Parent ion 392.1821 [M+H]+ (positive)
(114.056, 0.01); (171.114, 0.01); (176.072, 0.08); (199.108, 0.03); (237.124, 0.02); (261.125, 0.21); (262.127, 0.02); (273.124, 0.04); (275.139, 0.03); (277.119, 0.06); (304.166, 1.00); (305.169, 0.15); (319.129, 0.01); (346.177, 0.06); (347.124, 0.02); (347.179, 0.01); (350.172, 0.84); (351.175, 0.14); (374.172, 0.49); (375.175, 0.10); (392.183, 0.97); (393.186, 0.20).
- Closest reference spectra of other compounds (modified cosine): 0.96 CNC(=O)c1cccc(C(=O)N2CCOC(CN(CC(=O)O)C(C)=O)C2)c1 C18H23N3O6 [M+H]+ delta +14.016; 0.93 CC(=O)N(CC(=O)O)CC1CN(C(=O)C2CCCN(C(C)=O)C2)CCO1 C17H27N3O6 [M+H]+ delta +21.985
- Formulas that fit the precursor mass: C19H25N3O6 (+1.2 ppm), C17H30NO7P (-3.0 ppm), C14H23F2N7O4 (-8.0 ppm); 93 CHNOPSFCl formulas within 10 ppm
- Elemental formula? C19H25N3O6
- What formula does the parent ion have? C19H26N3O6+
- Neutral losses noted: H2O (water) to 374.172; C2H2O (ketene) to 350.172
- SMILES: CC(=O)N(CC(=O)O)CC1CN(C(=O)c2cccc(C(=O)N(C)C)c2)CCO1
- Structure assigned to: 2-[N-({4-[3-(dimethylcarbamoyl)benzoyl]morpholin-2-yl}methyl)acetamido]acetic acid
- Which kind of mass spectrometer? Bruker timsTOF Pro 2
- Energy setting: 20 eV
- Collision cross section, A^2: 187.9
